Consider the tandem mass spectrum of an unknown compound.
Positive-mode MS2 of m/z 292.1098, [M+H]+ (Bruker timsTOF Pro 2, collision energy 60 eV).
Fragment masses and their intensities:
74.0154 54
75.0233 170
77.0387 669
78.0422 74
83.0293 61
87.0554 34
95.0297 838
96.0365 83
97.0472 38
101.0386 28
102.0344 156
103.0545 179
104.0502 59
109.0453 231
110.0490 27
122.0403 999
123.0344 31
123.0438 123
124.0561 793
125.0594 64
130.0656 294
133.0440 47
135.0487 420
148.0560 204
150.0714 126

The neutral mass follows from [M+H]+ as 292.1098 - 1.0073 = 291.1025 Da.
There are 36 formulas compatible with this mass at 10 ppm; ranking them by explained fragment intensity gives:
C14H14FN3O3 +2.1 ppm, 99%
C8H15FN7O2P +5.6 ppm, 99%
C12H16F3N3S +2.8 ppm, 94%
C12H11F2N7 -6.4 ppm, 94%
C14H14F5N -7.3 ppm, 93%
Tie-break: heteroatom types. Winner C14H14FN3O3 (+2.1 ppm, RDBE 9); runner-up C8H15FN7O2P needs more element kinds.
Sub-formulas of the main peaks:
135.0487 C8H6FN+, loss of C6H9N2O3
130.0656 C9H8N+, loss of C5H7FN2O3
124.0561 C7H7FN+, loss of C7H8N2O3
122.0403 C7H5FN+, loss of C7H10N2O3
109.0453 C7H6F+, loss of C7H9N3O3; fluorobenzyl
95.0297 C6H4F+, loss of C8H11N3O3
77.0387 C6H5+, loss of C8H10FN3O3; phenyl
Fragment-to-structure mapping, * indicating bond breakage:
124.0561 *CN(*)c1ccccc1F
122.0403 *CN(*)c1ccccc1F
95.0297 *c1ccccc1F
77.0387 *c1ccccc1*
Annotation: COCc1noc(C2CC(=O)N(c3ccccc3F)C2)n1, C14H14FN3O3
